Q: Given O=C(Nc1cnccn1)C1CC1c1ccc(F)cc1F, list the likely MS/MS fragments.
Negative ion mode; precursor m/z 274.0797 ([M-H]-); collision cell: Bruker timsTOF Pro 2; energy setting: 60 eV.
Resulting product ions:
strong (>30%): 94.042 113.040 [C9H5-] 133.046 [C9H6F-]
weak (<5%): 111.023 [C9H3-]
